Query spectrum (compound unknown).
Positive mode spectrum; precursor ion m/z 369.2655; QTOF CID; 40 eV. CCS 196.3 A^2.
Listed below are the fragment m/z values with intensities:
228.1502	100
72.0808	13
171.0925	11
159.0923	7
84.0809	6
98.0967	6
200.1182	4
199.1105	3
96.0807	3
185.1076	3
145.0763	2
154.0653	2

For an [M+H]+ ion, the uncharged species has mass 369.2655 - 1.0073 = 368.2582 Da.
A 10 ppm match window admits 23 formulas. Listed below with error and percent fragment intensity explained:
C22H32N4O +1.7 ppm, 100%
C12H30F2N10O +2.7 ppm, 86%
C14H36N6O3S +3.4 ppm, 23%
C17H32F4N4 +5.2 ppm, 20%
C15H29FN10 +5.9 ppm, 26%
We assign C22H32N4O, which fits the MS/MS peaks best (+1.7 ppm; RDBE = 9).
Explaining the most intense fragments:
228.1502 C14H18N3+, loss of C8H15NO
171.0925 C11H11N2+, loss of C11H22N2O
159.0923 C10H11N2+, loss of C12H22N2O
84.0809 C5H10N+, loss of C17H23N3O
72.0808 C4H10N+, loss of C18H23N3O
Annotation: CC1CCC(NC(=O)C(C)N2CCCN(c3ccccc3C#N)CC2)CC1, C22H32N4O
